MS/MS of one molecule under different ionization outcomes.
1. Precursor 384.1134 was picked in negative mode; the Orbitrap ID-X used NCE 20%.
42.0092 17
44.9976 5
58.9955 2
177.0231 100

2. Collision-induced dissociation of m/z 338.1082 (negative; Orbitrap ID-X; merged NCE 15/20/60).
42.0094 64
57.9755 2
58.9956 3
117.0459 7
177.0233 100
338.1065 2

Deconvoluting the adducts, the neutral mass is 339.1152 from 384.1134 as [M+HCOO]-; 339.1155 from 338.1082 as [M-H]-.
1. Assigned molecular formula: C17H17N5OS
2. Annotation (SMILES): Cc1cccc(NC(=O)CCSc2nnnn2-c2ccccc2)c1
3. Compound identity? N-(3-methylphenyl)-3-[(1-phenyl-1H-tetraazol-5-yl)sulfanyl]propanamide
